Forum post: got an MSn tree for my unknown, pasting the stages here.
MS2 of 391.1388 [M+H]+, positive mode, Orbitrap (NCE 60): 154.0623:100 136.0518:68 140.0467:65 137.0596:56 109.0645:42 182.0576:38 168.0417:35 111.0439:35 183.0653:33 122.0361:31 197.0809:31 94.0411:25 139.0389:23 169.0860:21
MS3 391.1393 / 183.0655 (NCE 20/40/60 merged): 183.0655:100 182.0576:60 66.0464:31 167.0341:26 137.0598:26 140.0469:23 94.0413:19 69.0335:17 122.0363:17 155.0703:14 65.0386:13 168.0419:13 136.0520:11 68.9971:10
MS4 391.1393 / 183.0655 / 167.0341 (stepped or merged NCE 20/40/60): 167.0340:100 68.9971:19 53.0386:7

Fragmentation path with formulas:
C20H23O8+, minus C11H12O4 gives C9H11O4+, minus CH4 gives C8H7O4+
Anyone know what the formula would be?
C20H22O8
Annotated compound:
challenge-224
Write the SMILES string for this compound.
COc1cc2c(c(OC)c1OC)OCC1c3cc(O)c(OC)c(OC)c3OC21
